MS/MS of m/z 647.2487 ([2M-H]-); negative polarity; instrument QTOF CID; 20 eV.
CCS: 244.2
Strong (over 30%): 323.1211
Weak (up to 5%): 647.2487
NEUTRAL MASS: 324.1285
FORMULA: C16H18F2N2O3
FRAGMENTS: 323.1211 C16H17F2N2O3-
